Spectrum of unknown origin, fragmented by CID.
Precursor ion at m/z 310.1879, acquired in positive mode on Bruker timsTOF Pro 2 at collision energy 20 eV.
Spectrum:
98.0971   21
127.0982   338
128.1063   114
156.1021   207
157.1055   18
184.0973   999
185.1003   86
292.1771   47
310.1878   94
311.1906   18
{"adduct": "[M+H]+", "neutral_mass": "309.1801", "precursor_ion": "C14H24N5O3+", "fragments": "292.1771 C14H22N5O2+, 184.0973 C9H14NO3+, 156.1021 C8H14NO2+, 128.1063 C7H14NO+, 127.0982 C5H11N4+", "neutral_losses": "H2O (water) to 292.1771", "formula": "C14H23N5O3", "rdbe": "6", "groups": "amide, lactam, methoxy", "smiles": "CCn1nc(C)nc1NC(=O)CN1CCCCC(OC)C1=O"}
